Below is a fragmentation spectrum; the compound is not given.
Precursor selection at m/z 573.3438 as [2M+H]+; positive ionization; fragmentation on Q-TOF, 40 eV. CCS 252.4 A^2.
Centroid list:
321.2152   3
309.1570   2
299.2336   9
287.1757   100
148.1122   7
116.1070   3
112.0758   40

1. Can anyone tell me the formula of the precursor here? C34H45N4O4+
2. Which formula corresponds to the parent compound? C17H22N2O2
3. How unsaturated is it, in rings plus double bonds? 8
4. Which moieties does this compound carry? amide; lactam; benzene ring
5. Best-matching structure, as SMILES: CN1C(=O)CCCC1C(=O)N1CCCc2ccccc2C1
6. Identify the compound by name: 1-methyl-6-(2,3,4,5-tetrahydro-1H-2-benzazepine-2-carbonyl)piperidin-2-one
